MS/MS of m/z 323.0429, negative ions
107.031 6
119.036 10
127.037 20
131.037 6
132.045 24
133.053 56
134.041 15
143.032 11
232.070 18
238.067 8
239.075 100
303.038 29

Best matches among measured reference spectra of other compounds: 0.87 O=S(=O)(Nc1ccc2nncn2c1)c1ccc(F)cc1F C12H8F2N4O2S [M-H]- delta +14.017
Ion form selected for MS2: [M-H]-
Calc. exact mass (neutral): 324.0493
Possible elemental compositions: C12H17FO5S2 (+0.1 ppm), C13H10F2N4O2S (+2.8 ppm), C13H5FN8O2 (-5.5 ppm), C15H9ClN6O (-7.6 ppm), C12H12N4O5S (-8.2 ppm); 98 CHNOPSFCl formulas within 10 ppm
Anyone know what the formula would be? C13H10F2N4O2S
Identify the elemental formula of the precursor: C13H9F2N4O2S-
Major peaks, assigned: 303.038 C13H8FN4O2S-, 127.037 C7H5F2-, 107.031 C7H4F-
Present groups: sulfonamide, benzene ring, pyridine, aryl fluoride
Structure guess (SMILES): Cc1cc(F)c(S(=O)(=O)Nc2ccc3nncn3c2)cc1F
Which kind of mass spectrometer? Bruker timsTOF Pro 2
CE: 40 eV
CCS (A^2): 167.9
